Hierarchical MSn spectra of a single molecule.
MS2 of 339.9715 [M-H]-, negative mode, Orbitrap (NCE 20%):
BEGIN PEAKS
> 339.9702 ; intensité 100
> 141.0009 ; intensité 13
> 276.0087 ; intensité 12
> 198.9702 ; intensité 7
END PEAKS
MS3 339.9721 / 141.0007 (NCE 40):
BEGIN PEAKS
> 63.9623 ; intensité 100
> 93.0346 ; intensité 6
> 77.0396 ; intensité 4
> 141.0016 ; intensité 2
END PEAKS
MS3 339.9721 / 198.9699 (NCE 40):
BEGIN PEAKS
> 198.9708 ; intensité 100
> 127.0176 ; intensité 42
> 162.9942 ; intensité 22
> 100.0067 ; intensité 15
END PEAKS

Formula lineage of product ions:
C13H8Cl2N3O2S-, minus C7H3Cl2N3 gives C6H5O2S-
C13H8Cl2N3O2S-, minus C6H5O2S gives C7H3Cl2N3-
Proposed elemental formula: C13H9Cl2N3O2S. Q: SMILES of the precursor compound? N(c1nc2cc(Cl)c(Cl)cc2[nH]1)S(=O)(=O)c1ccccc1. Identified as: N-(5,6-dichloro-1H-benzimidazol-2-yl)benzenesulfonamide.
